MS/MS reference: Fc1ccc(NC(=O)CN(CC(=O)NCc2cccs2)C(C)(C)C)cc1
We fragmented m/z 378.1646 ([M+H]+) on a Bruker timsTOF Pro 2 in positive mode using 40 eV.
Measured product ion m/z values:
**Tall, >30%** 97.0109
**Medium, 5-30%** 124.0559, 99.0067
**Short, <5%** 181.0779
